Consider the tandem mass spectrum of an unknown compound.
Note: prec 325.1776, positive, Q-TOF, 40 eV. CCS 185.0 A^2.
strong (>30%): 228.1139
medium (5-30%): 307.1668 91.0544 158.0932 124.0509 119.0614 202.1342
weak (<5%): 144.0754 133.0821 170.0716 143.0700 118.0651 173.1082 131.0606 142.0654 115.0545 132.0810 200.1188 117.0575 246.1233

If [M+H]+ is correct, the neutral compound is 325.1776 - 1.0073 = 324.1703 Da.
35 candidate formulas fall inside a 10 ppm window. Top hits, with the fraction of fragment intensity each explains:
C19H23F3O +0.7 ppm, 76%
C17H20N6O +1.4 ppm, 89%
C21H24O3 -6.9 ppm, 73%
C10H25N6O4P +8.7 ppm, 75%
Best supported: C17H20N6O, mass error +1.4 ppm, RDBE 11.
Formulas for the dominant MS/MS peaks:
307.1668 C17H19N6+, loss of water (H2O)
228.1139 C13H14N3O+, loss of C4H7N3
202.1342 C12H16N3+, loss of C5H5N3O
170.0716 C10H8N3+, loss of C7H13N3O
124.0509 C5H6N3O+, loss of C12H15N3
91.0544 C7H7+, loss of C10H14N6O; benzyl/tropylium
The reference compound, Cc1nc(C(=O)Nc2cnn(C)c2)nn1-c1ccccc1C(C)C, has the formula C17H20N6O.
